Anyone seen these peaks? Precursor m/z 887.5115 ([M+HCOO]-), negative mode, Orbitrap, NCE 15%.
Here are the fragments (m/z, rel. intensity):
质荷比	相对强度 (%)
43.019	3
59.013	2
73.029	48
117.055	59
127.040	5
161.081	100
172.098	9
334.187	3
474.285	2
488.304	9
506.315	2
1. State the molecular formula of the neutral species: C43H74N2O14
2. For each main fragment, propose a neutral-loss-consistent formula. 172.098 C8H14NO3-, 161.081 C7H13O4-, 127.040 C6H7O3-, 117.055 C5H9O3-, 73.029 C3H5O2-
3. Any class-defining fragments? 59.013 = acetate or sugar cross-ring ion
4. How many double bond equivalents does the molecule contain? 8
5. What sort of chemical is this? Organic oxygen compounds > Organooxygen compounds > Carbohydrates and carbohydrate conjugates
6. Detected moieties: lactone; aldehyde; alcohol; methoxy; tertiary amine; glycoside
7. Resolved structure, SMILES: COC1C(O)CC(=O)OC(C)CC=CC=CC(OC2CCC(N(C)C)C(C)O2)C(C)CC(CC=O)C1OC1OC(C)C(OC2CC(C)(O)C(O)C(C)O2)C(N(C)C)C1O
8. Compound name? Spiramycin
9. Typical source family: Streptomycetaceae
